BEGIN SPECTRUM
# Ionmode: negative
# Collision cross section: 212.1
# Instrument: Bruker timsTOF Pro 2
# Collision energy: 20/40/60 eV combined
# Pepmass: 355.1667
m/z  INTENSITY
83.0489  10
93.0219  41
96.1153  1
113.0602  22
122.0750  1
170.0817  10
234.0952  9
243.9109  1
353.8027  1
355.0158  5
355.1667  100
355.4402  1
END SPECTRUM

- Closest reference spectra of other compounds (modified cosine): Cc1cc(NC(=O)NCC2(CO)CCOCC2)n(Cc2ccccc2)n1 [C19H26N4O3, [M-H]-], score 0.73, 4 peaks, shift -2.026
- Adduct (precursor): [M-H]-
- Candidate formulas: C20H24N2O4 (+1.0 ppm), C19H29ClO4 (-4.1 ppm), C21H25FN2S (+4.9 ppm), C12H25FN4O7 (+9.1 ppm); 60 CHNOPSFCl formulas within 10 ppm
- Assigned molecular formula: C20H24N2O4
- Molecular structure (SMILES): O=C(NCC1(CO)CCOCC1)c1ccnc(OCc2ccccc2)c1
- What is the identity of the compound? 2-(benzyloxy)-N-{[4-(hydroxymethyl)oxan-4-yl]methyl}pyridine-4-carboxamide
